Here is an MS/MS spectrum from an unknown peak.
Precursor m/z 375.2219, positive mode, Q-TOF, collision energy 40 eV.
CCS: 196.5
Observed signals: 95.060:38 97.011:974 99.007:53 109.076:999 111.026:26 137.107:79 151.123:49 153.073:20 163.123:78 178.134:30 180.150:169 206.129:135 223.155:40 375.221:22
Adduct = [M+H]+
Formula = C20H30N4OS
Name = 1,7,7-trimethyl-N-[3-methyl-1-(thiophen-2-yl)butyl]-1H,4H,5H,6H,7H,8H-pyrazolo[4,3-c]azepine-5-carboxamide
Smiles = CC(C)CC(NC(=O)N1Cc2cnn(C)c2CC(C)(C)C1)c1cccs1
